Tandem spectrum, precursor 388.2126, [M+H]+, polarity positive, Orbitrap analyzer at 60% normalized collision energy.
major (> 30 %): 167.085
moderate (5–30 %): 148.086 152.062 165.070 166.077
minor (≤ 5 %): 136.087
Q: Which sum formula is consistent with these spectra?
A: C23H25N5O
Q: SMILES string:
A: Cc1ccc(N2CC(N(C)C(=O)NC(c3ccccc3)c3ccccc3)C2)nn1
